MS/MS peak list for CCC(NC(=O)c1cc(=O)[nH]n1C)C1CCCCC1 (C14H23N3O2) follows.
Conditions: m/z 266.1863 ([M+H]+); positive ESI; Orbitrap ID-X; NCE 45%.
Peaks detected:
[99.0549, 1.00]  [142.0607, 0.64]  [266.1865, 0.10]  [82.0283, 0.06]  [56.0492, 0.05]  [110.0345, 0.04]  [69.0695, 0.04]  [125.0341, 0.04]  [71.0600, 0.03]  [58.0284, 0.02]  [54.0336, 0.02]  [44.0493, 0.02]
